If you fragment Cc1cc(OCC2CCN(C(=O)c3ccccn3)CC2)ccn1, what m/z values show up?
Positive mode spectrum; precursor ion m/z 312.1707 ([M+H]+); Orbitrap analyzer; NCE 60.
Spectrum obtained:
78.033 20
81.069 3
96.044 100
106.028 13
110.060 17
124.039 44
135.055 3
203.118 8
